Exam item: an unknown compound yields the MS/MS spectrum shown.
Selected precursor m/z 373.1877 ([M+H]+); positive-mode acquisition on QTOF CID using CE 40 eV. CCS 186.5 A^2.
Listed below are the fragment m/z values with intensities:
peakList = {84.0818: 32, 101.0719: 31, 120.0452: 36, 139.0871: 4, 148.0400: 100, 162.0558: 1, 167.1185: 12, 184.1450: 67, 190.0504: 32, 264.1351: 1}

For [M+H]+ the neutral molecule weighs 373.1877 - 1.0073 = 372.1804.
Q: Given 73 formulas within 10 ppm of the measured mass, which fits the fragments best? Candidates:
C12H24N10O2S 0.0 ppm, 100%
C19H24N4O4 +1.8 ppm, 100%
C17H26F2N4OS +2.4 ppm, 100%
C14H25ClN8O2 +4.1 ppm, 100%
C13H25N8O3P +4.6 ppm, 100%
Tie-break: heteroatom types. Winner C19H24N4O4 (+1.8 ppm, RDBE 10); runner-up C12H24N10O2S needs more element kinds.
Fragment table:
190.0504 C10H8NO3+, loss of C9H17N3O
184.1450 C9H18N3O+, loss of C10H7NO3
167.1185 C9H15N2O+, loss of C10H10N2O3
148.0400 C8H6NO2+, loss of C11H19N3O2
139.0871 C7H11N2O+, loss of C12H14N2O3
120.0452 C7H6NO+, loss of C12H19N3O3
101.0719 C4H9N2O+, loss of C15H16N2O3
84.0818 C5H10N+, loss of C14H15N3O4; tetrahydropyridinium (piperidine type)
Substructure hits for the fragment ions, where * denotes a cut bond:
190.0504 *C(=O)CC1Oc2ccccc2NC1=O
184.1450 *N1CCC(N2CCCNC2=O)CC1
167.1185 *CCC(CC*)N1CCCNC1=O
148.0400 *C1Oc2ccccc2NC1=O
Hit: 2-{2-oxo-2-[4-(2-oxo-1,3-diazinan-1-yl)piperidin-1-yl]ethyl}-3,4-dihydro-2H-1,4-benzoxazin-3-one, C19H24N4O4, O=C1Nc2ccccc2OC1CC(=O)N1CCC(N2CCCNC2=O)CC1
